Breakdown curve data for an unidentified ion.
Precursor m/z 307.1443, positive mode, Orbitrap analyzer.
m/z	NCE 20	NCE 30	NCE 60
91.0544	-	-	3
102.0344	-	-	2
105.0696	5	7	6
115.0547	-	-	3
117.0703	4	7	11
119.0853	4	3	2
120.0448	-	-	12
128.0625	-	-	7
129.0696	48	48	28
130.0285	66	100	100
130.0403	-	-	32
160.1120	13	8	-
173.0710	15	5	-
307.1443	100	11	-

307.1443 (C19H19N2O2+) rules the low-energy spectrum, and 130.0285 (C8H4NO+) rules the high-energy one.
- Fragmented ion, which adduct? [M+H]+
- Elemental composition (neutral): C19H18N2O2
- Structure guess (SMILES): CN(CC1Cc2ccccc2CO1)C(=O)c1ccc(C#N)cc1
